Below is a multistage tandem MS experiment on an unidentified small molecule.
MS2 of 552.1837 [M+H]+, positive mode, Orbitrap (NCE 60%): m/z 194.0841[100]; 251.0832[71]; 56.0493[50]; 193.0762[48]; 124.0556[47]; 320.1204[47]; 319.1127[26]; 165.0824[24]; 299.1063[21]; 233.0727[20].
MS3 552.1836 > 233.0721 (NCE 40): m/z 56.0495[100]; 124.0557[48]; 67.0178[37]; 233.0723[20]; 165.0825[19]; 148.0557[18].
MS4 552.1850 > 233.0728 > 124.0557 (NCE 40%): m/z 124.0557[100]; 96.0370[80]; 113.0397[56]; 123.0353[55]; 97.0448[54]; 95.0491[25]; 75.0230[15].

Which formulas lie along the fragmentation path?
C31H24F2N5O3+ -(C19H14FN3O)-> C12H10FN2O2+
1. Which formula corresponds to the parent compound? C31H23F2N5O3
2. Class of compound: Anilides
3. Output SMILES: Cc1c(C(=O)Nc2ccc(Oc3ccnc4[nH]cc(-c5ccccc5)c34)c(F)c2)c(=O)n(-c2ccc(F)cc2)n1C
